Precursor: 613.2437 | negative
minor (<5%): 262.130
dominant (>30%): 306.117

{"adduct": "[2M-H]-", "formula": "C16H21NO3S", "fragments": "306.117 C16H20NO3S-", "instrument": "Bruker timsTOF Pro 2", "collision_energy": "20 eV", "ccs": "245.6"}
